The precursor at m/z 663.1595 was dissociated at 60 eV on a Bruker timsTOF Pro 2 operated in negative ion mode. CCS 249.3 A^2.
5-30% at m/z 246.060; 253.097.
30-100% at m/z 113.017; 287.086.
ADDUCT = [2M-H]-
FORMULA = C16H16N2O4S
FRAGMENTS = 113.017 C4H5N2S-
GROUPS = carboxylic acid; amide; benzene ring; thiazole
SMILES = O=C(CC1CCOc2ccccc21)NCc1nc(C(=O)O)cs1
